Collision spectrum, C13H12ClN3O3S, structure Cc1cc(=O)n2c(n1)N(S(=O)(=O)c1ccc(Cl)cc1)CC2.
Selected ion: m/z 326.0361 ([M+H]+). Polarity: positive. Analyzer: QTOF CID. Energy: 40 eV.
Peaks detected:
{108.056: 57 = C5H6N3+, 111.000: 231 = C6H4Cl+, 124.064: 93, 139.007: 37, 150.067: 1000 = C7H8N3O+}
